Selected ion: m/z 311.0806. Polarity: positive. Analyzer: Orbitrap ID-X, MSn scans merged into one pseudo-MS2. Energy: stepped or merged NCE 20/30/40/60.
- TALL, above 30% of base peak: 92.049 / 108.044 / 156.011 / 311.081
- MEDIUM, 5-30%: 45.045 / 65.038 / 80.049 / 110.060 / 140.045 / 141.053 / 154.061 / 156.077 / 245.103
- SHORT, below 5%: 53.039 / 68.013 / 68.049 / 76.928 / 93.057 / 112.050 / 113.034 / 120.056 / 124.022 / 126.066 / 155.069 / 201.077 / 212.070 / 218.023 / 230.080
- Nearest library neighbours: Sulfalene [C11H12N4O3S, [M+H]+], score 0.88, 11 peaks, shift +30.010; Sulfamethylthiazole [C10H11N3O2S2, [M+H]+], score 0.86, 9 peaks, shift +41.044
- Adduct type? [M+H]+
- Formulas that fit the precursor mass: C11H16ClFN2O5 (+0.5 ppm), C12H14N4O4S (-0.8 ppm), C7H14F4N4O3S (+3.4 ppm), C12H12ClFN6O (-3.8 ppm); 34 CHNOPSFCl formulas within 5 ppm
- Top-ranked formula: C12H14N4O4S
- Can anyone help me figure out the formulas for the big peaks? 156.077 C6H10N3O2+; 156.011 C6H6NO2S+; 155.069 C6H9N3O2+; 154.061 C6H8N3O2+; 141.053 C5H7N3O2+; 140.045 C5H6N3O2+; 112.050 C4H6N3O+; 92.049 C6H6N+
- Give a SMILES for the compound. COc1ncnc(NS(=O)(=O)c2ccc(N)cc2)c1OC
- Name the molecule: Sulfadoxine
